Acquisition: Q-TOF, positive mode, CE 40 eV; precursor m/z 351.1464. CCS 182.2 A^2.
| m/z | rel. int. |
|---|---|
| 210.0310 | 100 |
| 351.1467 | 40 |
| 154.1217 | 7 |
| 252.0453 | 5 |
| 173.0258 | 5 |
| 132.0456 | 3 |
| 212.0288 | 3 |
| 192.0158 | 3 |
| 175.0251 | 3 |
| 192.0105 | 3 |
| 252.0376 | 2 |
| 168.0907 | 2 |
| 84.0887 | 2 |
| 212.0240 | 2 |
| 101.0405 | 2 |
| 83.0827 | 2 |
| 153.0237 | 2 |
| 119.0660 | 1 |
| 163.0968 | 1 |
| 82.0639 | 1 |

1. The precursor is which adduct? [M+Na]+
2. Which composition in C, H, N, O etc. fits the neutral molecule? C14H24N4O3S
3. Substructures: amide; sulfonamide; piperidine; imidazole
4. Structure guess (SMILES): N(CCC(=O)N1CCCC(C)C1)S(=O)(=O)c1cn(C)c(C)n1
